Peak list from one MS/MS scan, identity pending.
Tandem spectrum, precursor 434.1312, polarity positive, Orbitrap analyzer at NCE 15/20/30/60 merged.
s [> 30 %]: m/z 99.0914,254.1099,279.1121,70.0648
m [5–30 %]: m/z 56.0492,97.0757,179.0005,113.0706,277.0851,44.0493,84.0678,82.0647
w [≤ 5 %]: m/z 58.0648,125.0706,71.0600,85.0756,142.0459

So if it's [M+H]+, the molecule itself is 434.1312 - 1.0073 = 433.1239 Da.
Elemental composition C19H18ClF2N7O (+2.3 ppm, RDBE 13), picked from 114 formulas within 5 ppm.
Explaining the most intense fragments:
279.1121 C12H16ClN6+, loss of C7H3F2NO
254.1099 C12H14F2N3O+, loss of C7H5ClN4
113.0706 C5H9N2O+, loss of C14H10ClF2N5
99.0914 C5H11N2+, loss of C14H8ClF2N5O
97.0757 C5H9N2+, loss of C14H10ClF2N5O
84.0678 C4H8N2+, loss of C15H11ClF2N5O
70.0648 C4H8N+, loss of C15H11ClF2N6O
56.0492 C3H6N+, loss of C16H13ClF2N6O
44.0493 C2H6N+, loss of C17H13ClF2N6O
The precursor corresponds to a C19H18ClF2N7O species with structure c1(NC(=O)N2CCN(Cc3nnnn3-c3ccc(Cl)cc3)CC2)c(F)cccc1F.
